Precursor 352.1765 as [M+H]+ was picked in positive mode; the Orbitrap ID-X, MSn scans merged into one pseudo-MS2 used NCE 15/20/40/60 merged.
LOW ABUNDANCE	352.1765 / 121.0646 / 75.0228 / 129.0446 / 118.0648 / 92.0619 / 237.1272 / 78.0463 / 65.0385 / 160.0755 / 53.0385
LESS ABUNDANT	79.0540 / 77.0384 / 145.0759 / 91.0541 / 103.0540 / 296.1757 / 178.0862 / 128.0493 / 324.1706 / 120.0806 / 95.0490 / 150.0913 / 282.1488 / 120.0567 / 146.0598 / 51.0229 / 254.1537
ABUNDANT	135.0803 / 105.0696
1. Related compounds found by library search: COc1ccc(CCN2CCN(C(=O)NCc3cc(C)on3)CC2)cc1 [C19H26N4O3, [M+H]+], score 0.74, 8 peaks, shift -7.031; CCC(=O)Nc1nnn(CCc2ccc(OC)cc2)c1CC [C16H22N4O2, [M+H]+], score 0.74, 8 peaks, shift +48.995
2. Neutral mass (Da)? 351.1695
3. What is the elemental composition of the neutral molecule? C19H21N5O2
4. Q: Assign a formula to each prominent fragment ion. 178.0862 C10H12NO2+; 135.0803 C9H11O+; 128.0493 C9H6N+; 105.0696 C8H9+; 103.0540 C8H7+; 91.0541 C7H7+; 79.0540 C6H7+; 77.0384 C6H5+
5. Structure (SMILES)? COc1ccc(CCNC(=O)C(Cc2ccccc2)n2cnnn2)cc1
